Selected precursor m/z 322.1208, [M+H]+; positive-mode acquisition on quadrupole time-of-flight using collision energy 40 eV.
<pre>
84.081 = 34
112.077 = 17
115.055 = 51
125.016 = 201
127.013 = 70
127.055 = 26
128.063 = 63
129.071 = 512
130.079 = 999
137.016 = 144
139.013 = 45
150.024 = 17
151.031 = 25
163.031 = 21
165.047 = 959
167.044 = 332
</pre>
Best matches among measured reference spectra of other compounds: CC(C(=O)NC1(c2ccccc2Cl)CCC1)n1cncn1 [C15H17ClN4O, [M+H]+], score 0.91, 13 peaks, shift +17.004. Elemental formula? C17H20ClNO3. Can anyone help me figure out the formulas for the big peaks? 165.047 C10H10Cl+, 137.016 C8H6Cl+, 130.079 C10H10+, 129.071 C10H9+, 125.016 C7H6Cl+. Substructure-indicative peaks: 125.016 = chlorobenzyl; 84.081 = tetrahydropyridinium (piperidine type). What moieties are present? carboxylic acid, amide, benzene ring, piperidine, aryl chloride. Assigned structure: Clc1ccccc1C1(C(=O)N2CCCC(C(=O)O)C2)CCC1.
